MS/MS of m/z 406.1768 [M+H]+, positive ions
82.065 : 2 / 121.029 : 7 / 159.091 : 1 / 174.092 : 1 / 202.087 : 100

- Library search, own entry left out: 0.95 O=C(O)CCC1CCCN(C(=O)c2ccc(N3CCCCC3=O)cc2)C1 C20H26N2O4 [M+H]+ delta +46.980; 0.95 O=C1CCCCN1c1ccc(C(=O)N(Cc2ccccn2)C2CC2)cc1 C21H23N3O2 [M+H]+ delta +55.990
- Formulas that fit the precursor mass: C23H23N3O4 (+1.6 ppm), C20H27ClF3NO2 (+3.2 ppm), C14H31NO10S (+6.6 ppm), C18H26ClF6N (+9.2 ppm); 121 CHNOPSFCl formulas within 10 ppm
- Anyone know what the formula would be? C23H23N3O4
- Fragmentation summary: 202.087 C12H12NO2+
- What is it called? (2S)-3-(1H-indol-3-yl)-2-{[4-(2-oxopiperidin-1-yl)phenyl]formamido}propanoic acid
- Give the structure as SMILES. O=C(NC(Cc1c[nH]c2ccccc12)C(=O)O)c1ccc(N2CCCCC2=O)cc1
- Which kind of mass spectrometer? Bruker timsTOF Pro 2
- CE: 40 eV
- CCS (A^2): 198.1
